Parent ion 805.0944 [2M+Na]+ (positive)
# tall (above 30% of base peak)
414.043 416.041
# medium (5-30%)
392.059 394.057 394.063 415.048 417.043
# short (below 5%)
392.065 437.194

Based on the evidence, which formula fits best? C17H18BrN3O3
Instrument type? Bruker timsTOF Pro 2
Which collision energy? 20 eV
Collision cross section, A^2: 273.6
